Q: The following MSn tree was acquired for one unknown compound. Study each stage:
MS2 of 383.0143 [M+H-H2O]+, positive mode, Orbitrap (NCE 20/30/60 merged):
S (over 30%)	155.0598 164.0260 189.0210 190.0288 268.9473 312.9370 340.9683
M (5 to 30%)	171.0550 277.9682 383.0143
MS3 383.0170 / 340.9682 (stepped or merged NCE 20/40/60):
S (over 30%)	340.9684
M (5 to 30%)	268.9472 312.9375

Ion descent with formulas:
C16H17BrClN2O2+, minus C3H6 gives C13H11BrClN2O2+
Question: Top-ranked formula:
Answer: C16H18BrClN2O3
Question: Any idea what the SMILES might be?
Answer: CCOC(=O)c1nc(Br)n(C(C)C)c1C(O)c1ccc(Cl)cc1
